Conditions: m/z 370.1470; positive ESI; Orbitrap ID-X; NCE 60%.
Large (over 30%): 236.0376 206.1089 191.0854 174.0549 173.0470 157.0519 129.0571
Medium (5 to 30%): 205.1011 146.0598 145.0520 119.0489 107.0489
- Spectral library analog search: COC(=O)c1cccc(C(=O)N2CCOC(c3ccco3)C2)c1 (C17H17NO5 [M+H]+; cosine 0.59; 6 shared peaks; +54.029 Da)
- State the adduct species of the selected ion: [M+H]+
- Which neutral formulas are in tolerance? C13H24F5NO3S (0.0 ppm), C21H23NO3S (-0.4 ppm), C16H30Cl2NO2P (+1.6 ppm), C11H19ClF3N9 (-1.8 ppm), C9H23F3N5O5P (+2.3 ppm); 39 CHNOPSFCl formulas within 5 ppm
- Formula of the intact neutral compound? C21H23NO3S
- Determine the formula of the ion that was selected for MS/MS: C21H24NO3S+
- Proposed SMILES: CCCN1CC(c2ccc(S(C)(=O)=O)cc2)=C(c2ccc(C)cc2)C1=O
- Proper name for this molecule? Imrecoxib
